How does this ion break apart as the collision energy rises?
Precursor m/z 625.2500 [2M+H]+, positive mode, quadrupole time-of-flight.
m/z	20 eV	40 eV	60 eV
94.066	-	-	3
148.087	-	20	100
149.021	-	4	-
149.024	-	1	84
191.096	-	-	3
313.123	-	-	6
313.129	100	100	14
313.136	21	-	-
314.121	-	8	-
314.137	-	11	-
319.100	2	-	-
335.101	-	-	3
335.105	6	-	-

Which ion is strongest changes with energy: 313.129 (C16H17N4O3+) at the low end, 148.087 (C8H10N3+) at the high end.
{"formula": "C16H16N4O3", "smiles": "Nc1ccc(C2CCCN2C(=O)c2ccc3c(c2)OCO3)nn1", "name": "6-[1-(1,3-dioxaindane-5-carbonyl)pyrrolidin-2-yl]pyridazin-3-amine"}
